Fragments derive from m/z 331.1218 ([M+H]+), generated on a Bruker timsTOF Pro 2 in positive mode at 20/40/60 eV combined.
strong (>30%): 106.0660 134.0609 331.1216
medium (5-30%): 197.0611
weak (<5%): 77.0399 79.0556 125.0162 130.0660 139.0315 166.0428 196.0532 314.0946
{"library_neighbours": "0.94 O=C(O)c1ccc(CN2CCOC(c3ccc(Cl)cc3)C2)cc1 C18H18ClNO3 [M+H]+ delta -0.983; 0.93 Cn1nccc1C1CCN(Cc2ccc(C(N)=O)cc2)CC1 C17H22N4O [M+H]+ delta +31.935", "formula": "C18H19ClN2O2", "precursor_ion": "C18H20ClN2O2+", "smiles": "C(c1ccc(C(N)=O)cc1)N1CCOC(c2ccccc2Cl)C1"}
